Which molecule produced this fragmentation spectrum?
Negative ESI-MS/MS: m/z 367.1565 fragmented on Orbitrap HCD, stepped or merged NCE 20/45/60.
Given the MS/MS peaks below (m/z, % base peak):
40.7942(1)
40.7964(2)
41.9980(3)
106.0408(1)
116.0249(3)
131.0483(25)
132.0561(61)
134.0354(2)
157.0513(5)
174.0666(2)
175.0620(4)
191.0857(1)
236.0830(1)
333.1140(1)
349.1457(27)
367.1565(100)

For [M-H]- the neutral molecule weighs 367.1565 + 1.0073 = 368.1638.
Within 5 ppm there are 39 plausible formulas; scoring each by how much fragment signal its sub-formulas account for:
C23H20N4O +0.2 ppm, 96%
C10H19F3N10O2 -1.8 ppm, 87%
C20H21FN4O2 -2.9 ppm, 96%
C11H23F2N8O2P -3.2 ppm, 87%
Rather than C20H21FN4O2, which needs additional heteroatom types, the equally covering C23H20N4O is selected (+0.2 ppm, RDBE 16).
Proposed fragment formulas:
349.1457 C23H17N4-, loss of water (H2O)
175.0620 C8H7N4O-, loss of C15H12
157.0513 C8H5N4-, loss of C15H14O
132.0561 C7H6N3-, loss of C16H13NO
131.0483 C7H5N3-, loss of C16H14NO
Structural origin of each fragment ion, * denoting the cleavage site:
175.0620 *N(*)C(=O)c1ccnc2nc(C)[nH]c12
132.0561 *c1ccnc2nc(C)[nH]c12
131.0483 *c1ccnc2nc(C)[nH]c12
Taken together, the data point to Cc1nc2nccc(C(=O)N3CCc4ccccc4C3c3ccccc3)c2[nH]1 (C23H20N4O).
